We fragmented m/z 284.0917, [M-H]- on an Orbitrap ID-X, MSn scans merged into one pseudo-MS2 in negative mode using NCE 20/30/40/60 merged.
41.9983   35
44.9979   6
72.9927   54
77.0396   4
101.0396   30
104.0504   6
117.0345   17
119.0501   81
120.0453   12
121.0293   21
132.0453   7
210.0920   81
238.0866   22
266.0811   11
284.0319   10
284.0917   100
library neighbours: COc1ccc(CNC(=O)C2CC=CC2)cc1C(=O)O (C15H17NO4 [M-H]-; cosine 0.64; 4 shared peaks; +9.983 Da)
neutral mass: 285.1001
candidate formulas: C9H12FN7O3 (+1.4 ppm), C8H19N3O6S (-1.7 ppm), C16H15NO4 (-4.0 ppm), C8H17ClFN5O3 (-5.0 ppm); 18 CHNOPSFCl formulas within 5 ppm
formula: C16H15NO4
class: Benzoic acids and derivatives
smiles: O=C(NC(c1ccccc1)C(O)C(=O)O)c1ccccc1
